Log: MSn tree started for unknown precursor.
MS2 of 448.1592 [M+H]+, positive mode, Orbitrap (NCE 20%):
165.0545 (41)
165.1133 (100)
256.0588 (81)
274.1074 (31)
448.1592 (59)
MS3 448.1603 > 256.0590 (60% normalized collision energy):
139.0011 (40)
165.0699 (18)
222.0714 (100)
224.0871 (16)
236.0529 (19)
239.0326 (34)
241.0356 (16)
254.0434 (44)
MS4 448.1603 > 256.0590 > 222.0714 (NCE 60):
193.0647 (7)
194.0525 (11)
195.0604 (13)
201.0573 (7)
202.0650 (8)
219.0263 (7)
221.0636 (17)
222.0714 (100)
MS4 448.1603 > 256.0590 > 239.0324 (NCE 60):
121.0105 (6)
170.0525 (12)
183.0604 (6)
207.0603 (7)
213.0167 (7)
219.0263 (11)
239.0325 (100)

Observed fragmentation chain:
C24H23FN5OS+ -(C9H12N4O)-> C15H11FNS+ -(H2S)-> C15H9FN+
C24H23FN5OS+ -(C9H12N4O)-> C15H11FNS+ -(H3N)-> C15H8FS+
Provide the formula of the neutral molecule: C24H22FN5OS. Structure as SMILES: O=C(Cc1c(Sc2cccc(F)c2)[nH]c2ccccc12)N1CCN(c2ncccn2)CC1. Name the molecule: 2-{2-[(3-FLUOROPHENYL)SULFANYL]-1H-INDOL-3-YL}-1-[4-(PYRIMIDIN-2-YL)PIPERAZIN-1-YL]ETHAN-1-ONE.
